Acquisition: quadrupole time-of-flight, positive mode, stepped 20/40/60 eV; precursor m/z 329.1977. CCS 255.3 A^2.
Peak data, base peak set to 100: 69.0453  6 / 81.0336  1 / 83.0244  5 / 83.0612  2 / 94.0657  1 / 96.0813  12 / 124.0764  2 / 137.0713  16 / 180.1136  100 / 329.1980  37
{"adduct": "[M+H]+", "formula": "C18H24N4O2", "smiles": "CCc1cccc(NC(=O)CN2CCC(c3nc(C)no3)CC2)c1", "name": "N-(3-ethylphenyl)-2-[4-(3-methyl-1,2,4-oxadiazol-5-yl)piperidin-1-yl]acetamide"}
